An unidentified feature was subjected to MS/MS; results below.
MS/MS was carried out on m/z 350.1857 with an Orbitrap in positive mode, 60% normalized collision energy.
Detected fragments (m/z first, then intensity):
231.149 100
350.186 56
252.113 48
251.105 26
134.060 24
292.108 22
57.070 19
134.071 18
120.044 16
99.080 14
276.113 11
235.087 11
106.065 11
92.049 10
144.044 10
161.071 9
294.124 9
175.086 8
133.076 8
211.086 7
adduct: [M+H]+
neutral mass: 349.1790
precursor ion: C21H24N3O2+
fragments: 292.108 C17H14N3O2+; 276.113 C17H14N3O+; 252.113 C15H14N3O+; 235.087 C15H11N2O+; 134.060 C8H8NO+; 120.044 C7H6NO+; 99.080 C6H11O+; 57.070 C4H9+
diagnostic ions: 57.070 = butyl cation
formula: C21H23N3O2
rdbe: 12
groups: amide, benzene ring, pyrimidine
smiles: O=c1c2ccccc2nc(C)n1-c1cccc(NC(=O)CC(C)(C)C)c1
